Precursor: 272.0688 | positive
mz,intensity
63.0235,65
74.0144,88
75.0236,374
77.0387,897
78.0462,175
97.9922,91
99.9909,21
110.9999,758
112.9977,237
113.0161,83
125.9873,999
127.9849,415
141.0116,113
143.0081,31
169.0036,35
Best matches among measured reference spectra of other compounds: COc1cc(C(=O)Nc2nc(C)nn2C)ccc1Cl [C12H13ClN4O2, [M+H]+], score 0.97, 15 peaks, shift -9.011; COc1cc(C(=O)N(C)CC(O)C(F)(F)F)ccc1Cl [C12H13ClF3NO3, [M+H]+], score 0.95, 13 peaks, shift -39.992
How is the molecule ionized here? [M+H]+
Anyone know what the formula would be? C12H14ClNO4
Identify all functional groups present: carboxylic acid; amide; methoxy; benzene ring; aryl chloride
Structure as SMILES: CCN(CC(=O)O)C(=O)c1ccc(Cl)c(OC)c1
Instrument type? Bruker timsTOF Pro 2
Energy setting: 60 eV
CCS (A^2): 159.1
